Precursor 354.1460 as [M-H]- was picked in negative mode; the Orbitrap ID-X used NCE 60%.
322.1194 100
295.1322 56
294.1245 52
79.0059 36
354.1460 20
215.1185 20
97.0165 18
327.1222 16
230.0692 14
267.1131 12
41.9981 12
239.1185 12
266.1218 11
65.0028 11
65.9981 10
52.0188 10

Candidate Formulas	C19H21N3O4 (+0.2 ppm), C11H23ClFN7O3 (-0.6 ppm), C17H23F2N3OS (+0.8 ppm), C16H28ClF2NOS (-4.3 ppm); 29 CHNOPSFCl formulas within 5 ppm
Formula	C19H21N3O4
Fragments	327.1222 C17H17N3O4-, 322.1194 C18H16N3O3-, 294.1245 C17H16N3O2-, 230.0692 C12H10N2O3-, 79.0059 C4HNO-
Diagnostic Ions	41.9981 = cyanate
Smiles	COC(=O)Cc1cc(=O)n(-c2ccc(C(=O)N3C4CCC3CC4)cc2)[nH]1
